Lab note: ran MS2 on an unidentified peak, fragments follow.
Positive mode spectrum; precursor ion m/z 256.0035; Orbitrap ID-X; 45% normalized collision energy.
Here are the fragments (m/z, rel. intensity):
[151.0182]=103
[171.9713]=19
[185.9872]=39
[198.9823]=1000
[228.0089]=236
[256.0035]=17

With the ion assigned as [M+H]+, the free molecule has mass 256.0035 - 1.0073 = 254.9962.
With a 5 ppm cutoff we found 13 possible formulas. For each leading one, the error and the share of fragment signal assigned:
C9H7ClN3O2P -0.9 ppm, 100%
C8H3ClFN5O2 +1.2 ppm, 100%
C10H7Cl2N3O -1.5 ppm, 100%
C7H3FN5O3P +1.8 ppm, 100%
C5H4ClF2N5O3 -3.3 ppm, 100%
Fragment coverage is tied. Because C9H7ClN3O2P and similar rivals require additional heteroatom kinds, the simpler C10H7Cl2N3O is chosen (-1.5 ppm; RDBE 8).
Product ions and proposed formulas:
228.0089 C9H8Cl2N3+, loss of carbon monoxide (CO)
198.9823 C8H5Cl2N2+, loss of C2H3NO
185.9872 C8H6Cl2N+, loss of C2H2N2O
151.0182 C8H6ClN+, loss of C2H2ClN2O
Which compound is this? anagrelide, C10H7Cl2N3O, SMILES C1c2c(ccc(Cl)c2Cl)NC2=NC(=O)CN12.
Chemotaxonomic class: Diazanaphthalenes / Benzodiazines
